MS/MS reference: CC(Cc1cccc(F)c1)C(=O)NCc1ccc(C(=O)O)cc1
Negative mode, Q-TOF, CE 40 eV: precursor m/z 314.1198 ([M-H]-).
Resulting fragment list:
strong (>30%): 180.0828 [C10H11FNO-]
medium (5-30%): 163.0572 [C10H8FO-] 135.0614 [C9H8F-] 148.0324 [C9H5FO-] 109.0460 [C7H6F-] 174.0923 [C11H12NO-]
weak (<5%): 250.1236 [C17H16NO-] 115.0550 [C9H7-]
CCS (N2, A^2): 179.7
